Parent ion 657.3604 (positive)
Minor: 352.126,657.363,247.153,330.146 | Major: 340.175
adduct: [2M+Na]+
formula: C16H23N5O2
smiles: Cn1nc(CC2CCCCC2NC(=O)c2ccc[nH]2)n(C)c1=O
instrument: Bruker timsTOF Pro 2
collision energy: 20/40/60 eV combined
ccs: 252.3
